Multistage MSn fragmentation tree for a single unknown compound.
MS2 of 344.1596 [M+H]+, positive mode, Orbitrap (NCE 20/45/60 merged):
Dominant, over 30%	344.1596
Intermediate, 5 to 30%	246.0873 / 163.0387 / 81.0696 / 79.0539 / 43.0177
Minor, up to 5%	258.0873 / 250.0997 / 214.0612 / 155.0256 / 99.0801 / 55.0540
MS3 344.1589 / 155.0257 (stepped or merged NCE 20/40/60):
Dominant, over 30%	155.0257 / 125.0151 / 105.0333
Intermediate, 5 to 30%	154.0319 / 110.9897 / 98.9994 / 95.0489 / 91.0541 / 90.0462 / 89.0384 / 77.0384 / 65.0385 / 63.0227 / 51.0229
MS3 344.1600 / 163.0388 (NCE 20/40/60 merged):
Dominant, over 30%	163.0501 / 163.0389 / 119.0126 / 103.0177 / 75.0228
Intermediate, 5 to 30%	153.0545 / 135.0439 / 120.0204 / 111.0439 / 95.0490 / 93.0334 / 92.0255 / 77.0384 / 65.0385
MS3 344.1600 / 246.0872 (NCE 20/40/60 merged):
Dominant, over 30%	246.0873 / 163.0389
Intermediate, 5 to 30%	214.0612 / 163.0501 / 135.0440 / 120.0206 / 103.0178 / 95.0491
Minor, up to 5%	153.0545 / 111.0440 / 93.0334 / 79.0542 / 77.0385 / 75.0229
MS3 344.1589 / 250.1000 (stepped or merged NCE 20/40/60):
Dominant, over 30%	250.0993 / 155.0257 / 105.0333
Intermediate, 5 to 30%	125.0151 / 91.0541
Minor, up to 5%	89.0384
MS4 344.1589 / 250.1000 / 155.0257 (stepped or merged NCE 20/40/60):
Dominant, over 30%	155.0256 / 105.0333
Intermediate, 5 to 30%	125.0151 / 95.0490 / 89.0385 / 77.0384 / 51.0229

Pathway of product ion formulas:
C18H22N3O4+, minus C9H15N3O gives C9H7O3+
C18H22N3O4+, minus C6H10O gives C12H12N3O3+
1. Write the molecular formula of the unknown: C18H21N3O4
2. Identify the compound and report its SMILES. COC(=O)c1ccc(C(=O)Nc2cnn(CC3CCCCO3)c2)cc1
